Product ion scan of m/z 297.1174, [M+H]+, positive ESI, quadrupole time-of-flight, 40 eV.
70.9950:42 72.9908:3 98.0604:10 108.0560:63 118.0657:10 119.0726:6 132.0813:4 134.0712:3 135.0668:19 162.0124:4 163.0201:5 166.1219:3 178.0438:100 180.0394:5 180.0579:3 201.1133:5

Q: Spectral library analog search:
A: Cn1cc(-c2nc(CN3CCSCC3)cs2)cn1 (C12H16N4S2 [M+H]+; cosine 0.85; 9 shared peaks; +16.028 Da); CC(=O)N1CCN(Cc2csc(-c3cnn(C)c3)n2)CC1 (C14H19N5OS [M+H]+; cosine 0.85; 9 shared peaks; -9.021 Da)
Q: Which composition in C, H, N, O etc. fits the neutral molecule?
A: C16H16N4S
Q: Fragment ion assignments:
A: 180.0579 C8H10N3S+; 178.0438 C8H8N3S+; 163.0201 C7H5N3S+; 162.0124 C7H4N3S+; 132.0813 C9H10N+; 119.0726 C8H9N+; 118.0657 C8H8N+
Q: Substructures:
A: aniline nitrogen, benzene ring, pyrazole, thiazole
Q: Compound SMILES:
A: Cn1cc(-c2nc(CN3CCc4ccccc43)cs2)cn1
